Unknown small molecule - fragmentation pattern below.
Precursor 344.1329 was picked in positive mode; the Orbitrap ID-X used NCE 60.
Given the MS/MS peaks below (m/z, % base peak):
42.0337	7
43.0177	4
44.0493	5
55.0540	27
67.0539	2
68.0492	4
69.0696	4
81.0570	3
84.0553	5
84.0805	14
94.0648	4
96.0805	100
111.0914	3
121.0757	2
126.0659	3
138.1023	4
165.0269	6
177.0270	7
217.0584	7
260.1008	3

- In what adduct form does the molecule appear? [M+H]+
- Determine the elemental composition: C14H16F3N5O2
- Any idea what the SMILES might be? Cc1nc(CN2CCC(Oc3nccc(C(F)(F)F)n3)CC2)no1
